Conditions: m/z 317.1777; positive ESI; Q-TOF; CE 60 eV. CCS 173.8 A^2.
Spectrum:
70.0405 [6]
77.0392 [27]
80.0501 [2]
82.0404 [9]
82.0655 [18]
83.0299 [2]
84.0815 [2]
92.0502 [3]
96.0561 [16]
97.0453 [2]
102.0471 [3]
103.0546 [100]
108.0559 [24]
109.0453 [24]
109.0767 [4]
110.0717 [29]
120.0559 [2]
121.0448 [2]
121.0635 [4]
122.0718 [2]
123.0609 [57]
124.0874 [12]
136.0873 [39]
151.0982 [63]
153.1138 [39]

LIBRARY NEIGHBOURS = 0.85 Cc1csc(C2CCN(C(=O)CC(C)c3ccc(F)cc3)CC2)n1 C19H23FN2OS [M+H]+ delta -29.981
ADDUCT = [M+H]+
CANDIDATE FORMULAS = C17H21FN4O (+1.5 ppm), C14H22F2N4O2 (-2.1 ppm), C9H25FN6O3S (+3.6 ppm), C20H20N4 (+5.1 ppm); 25 CHNOPSFCl formulas within 10 ppm
FORMULA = C17H21FN4O
FRAGMENTS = 153.1138 C7H13N4+; 151.0982 C7H11N4+; 136.0873 C7H10N3+; 123.0609 C8H8F+; 103.0546 C8H7+
SMILES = c1(F)ccccc1C(C)CC(=O)N1CCC(c2nnc[nH]2)CC1
